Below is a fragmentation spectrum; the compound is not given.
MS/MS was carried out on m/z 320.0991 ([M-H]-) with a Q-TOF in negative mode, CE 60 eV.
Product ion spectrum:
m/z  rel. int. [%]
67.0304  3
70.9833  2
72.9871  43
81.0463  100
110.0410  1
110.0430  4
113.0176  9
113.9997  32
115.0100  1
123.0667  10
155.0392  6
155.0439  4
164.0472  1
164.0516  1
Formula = C14H16FN5OS
Groups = amide, thioether, benzene ring, aryl fluoride
Smiles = Fc1cccc(NC(=O)CCSc2nnc(N)n2C2CC2)c1
Name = 3-[(5-amino-4-cyclopropyl-4H-1,2,4-triazol-3-yl)sulfanyl]-N-(3-fluorophenyl)propanamide
